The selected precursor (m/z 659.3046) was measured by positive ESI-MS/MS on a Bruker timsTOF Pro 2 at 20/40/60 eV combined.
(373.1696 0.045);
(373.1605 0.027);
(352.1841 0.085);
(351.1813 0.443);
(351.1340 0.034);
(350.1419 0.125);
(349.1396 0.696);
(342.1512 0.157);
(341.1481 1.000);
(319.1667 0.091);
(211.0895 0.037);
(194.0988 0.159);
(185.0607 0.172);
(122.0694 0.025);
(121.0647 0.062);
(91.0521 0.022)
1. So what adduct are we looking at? [2M+Na]+
2. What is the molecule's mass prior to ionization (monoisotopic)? 318.1580
3. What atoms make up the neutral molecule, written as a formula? C17H22N2O4
4. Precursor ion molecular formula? C34H44N4NaO8+
5. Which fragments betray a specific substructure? 121.0647 = methoxybenzyl
6. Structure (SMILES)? C=CC(O)C(=O)N1CCCN(Cc2ccc(OC)cc2)C(=O)C1
7. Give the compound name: 4-(2-hydroxybut-3-enoyl)-1-[(4-methoxyphenyl)methyl]-1,4-diazepan-2-one
